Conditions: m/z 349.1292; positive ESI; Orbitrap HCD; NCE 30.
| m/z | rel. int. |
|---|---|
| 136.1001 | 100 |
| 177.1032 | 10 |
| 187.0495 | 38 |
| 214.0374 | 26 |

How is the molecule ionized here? [M]+. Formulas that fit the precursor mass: C14H16FN7O3 (-0.3 ppm), C16H28ClNOS2 (-1.0 ppm), C9H19F4N7OS (-3.0 ppm), C8H22Cl2FN9O (-3.1 ppm), C17H23N3OS2 (+4.3 ppm); 40 CHNOPSFCl formulas within 5 ppm. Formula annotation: C17H23N3OS2. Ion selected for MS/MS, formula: C17H23N3OS2+. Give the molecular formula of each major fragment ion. 214.0374 C9H12NOS2+, 187.0495 C8H13NS2+, 177.1032 C10H13N2O+, 136.1001 C8H12N2+. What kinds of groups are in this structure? amide, aniline nitrogen, thioether, benzene ring, thiazole. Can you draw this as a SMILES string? S(CC(=O)Nc1ccc(N(C)C)cc1)c1nc(C(C)(C)C)cs1.
